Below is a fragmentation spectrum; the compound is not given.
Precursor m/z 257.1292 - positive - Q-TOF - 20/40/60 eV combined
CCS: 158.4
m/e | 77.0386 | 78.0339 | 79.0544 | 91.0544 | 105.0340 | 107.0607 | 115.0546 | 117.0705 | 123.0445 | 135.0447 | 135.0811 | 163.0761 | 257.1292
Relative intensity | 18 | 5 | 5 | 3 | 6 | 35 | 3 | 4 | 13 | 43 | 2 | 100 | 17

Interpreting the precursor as [M+H]+ gives M = 257.1292 - 1.0073, i.e. 256.1219 Da.
18 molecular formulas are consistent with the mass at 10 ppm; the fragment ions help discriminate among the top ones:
C12H17FN2O3 -1.6 ppm, 99%
C15H16N2O2 +2.9 ppm, 100%
C13H21O3P -3.5 ppm, 82%
Candidate C15H16N2O2 preferred (+2.9 ppm, RDBE 9); candidates such as C12H17FN2O3 achieve the same coverage only with more heteroatom kinds.
Top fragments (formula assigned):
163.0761 C10H11O2+, loss of C5H6N2
135.0447 C8H7O2+, loss of C7H10N2
123.0445 C7H7O2+, loss of C8H10N2
107.0607 C6H7N2+, loss of C9H10O2
105.0340 C7H5O+, loss of C8H12N2O
79.0544 C6H7+, loss of C9H10N2O2
77.0386 C6H5+, loss of C9H12N2O2; phenyl
Substructures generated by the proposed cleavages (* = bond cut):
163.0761 *Cc1ccc2c(c1)OCCCO2
107.0607 *CNc1ccccn1
Pretty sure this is N-[(3,4-dihydro-2H-1,5-benzodioxepin-7-yl)methyl]pyridin-2-amine, C15H16N2O2, SMILES c1ccc(NCc2ccc3c(c2)OCCCO3)nc1.
